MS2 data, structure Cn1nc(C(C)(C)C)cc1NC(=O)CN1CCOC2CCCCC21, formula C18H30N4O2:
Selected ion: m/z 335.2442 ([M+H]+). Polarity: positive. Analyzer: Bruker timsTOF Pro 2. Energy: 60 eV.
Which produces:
         m/z    abundance          Ion
    154.1238          100     C9H16NO+
     86.0605           21      C4H8NO+
     81.0703           12        C6H9+
     72.0449           11      C3H6NO+
     74.0604            7      C3H8NO+
     79.0549            5        C6H7+
    124.1128            4      C8H14N+
    110.0728            4      C5H8N3+
Collision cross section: 191.6
